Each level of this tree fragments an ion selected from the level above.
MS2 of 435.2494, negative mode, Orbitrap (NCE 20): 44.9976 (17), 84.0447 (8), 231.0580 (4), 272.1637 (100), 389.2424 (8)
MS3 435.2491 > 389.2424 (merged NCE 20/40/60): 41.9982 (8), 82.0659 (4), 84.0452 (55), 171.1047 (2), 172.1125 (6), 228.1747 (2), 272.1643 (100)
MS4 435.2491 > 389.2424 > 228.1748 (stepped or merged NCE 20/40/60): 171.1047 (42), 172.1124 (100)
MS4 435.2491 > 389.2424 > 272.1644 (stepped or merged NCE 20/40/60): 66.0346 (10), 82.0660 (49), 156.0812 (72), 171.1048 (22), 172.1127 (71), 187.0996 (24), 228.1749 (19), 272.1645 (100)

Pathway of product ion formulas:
C23H35N2O6- -(CH2O2)-> C22H33N2O4- -(C6H11NO4)-> C16H22N-
C23H35N2O6- -(CH2O2)-> C22H33N2O4- -(C5H11NO2)-> C17H22NO2-
Adduct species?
[M+HCOO]-
What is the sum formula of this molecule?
C22H34N2O4
Any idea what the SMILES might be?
COC(=O)CCCNC(=O)C(CC(C)C)NC(=O)c1ccc(C(C)(C)C)cc1
